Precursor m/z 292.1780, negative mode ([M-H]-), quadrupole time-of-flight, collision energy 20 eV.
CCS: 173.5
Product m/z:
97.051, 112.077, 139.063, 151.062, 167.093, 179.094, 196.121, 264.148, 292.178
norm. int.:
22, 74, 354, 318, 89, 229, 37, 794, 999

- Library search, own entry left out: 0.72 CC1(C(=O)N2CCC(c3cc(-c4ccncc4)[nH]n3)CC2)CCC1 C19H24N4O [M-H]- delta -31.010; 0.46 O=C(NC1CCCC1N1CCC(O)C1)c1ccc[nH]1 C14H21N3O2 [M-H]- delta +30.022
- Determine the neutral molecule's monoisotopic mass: 293.1852
- What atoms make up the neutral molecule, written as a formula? C14H23N5O2
- Write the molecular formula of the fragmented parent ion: C14H22N5O2-
- Peak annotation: 264.148 C12H18N5O2-; 196.121 C8H14N5O-; 179.094 C8H11N4O-; 167.093 C7H11N4O-; 151.062 C6H7N4O-; 139.063 C5H7N4O-; 112.077 C6H10NO-
- Detected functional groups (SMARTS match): amide
- Connectivity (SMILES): c1(CNC(=O)CCNC(=O)C2CCCC2)nncn1CC
- Proper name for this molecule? 3-(cyclopentylformamido)-N-[(4-ethyl-4H-1,2,4-triazol-3-yl)methyl]propanamide
